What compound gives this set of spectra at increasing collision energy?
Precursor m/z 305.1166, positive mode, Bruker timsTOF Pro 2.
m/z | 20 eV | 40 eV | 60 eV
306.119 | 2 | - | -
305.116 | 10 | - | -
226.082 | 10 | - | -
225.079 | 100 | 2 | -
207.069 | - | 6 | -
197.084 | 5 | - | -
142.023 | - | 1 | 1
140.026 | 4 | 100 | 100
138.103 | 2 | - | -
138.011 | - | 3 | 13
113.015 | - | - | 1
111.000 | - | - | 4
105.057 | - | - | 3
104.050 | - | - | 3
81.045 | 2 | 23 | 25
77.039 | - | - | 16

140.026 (C7H7ClN+) becomes the base peak at high energy, while 225.079 (C11H14ClN2O+) holds that role at low energy.
Q: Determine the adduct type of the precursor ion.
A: [M+H]+
Q: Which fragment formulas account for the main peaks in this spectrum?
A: 225.079 C11H14ClN2O+, 140.026 C7H7ClN+, 138.011 C7H5ClN+, 81.045 C4H5N2+, 77.039 C6H5+
Q: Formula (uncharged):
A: C15H17ClN4O
Q: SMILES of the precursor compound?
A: [nH]1cnc(CN(C)C2CCN(c3ccccc3Cl)C2=O)c1
Q: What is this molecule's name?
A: 1-(2-chlorophenyl)-3-{[(1H-imidazol-4-yl)methyl](methyl)amino}pyrrolidin-2-one
